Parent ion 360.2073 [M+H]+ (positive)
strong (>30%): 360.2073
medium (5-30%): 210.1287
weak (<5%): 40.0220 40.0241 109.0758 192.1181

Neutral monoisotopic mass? 359.2009. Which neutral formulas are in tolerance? C10H24F3N9O2 (-1.3 ppm), C20H26FN3O2 (-2.5 ppm), C10H30ClN9OS (+4.9 ppm); 20 CHNOPSFCl formulas within 5 ppm. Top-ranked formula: C20H26FN3O2. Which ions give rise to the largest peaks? 210.1287 C12H17FNO+, 109.0758 C6H9N2+. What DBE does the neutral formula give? 9. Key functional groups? amide, alcohol, benzene ring, pyrrolidine, pyrazole, aryl fluoride. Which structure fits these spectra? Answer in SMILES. Cc1n[nH]c(C)c1CCC(=O)N1CCC(CO)(Cc2ccc(F)cc2)C1. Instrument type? Orbitrap ID-X. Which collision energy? NCE 20.
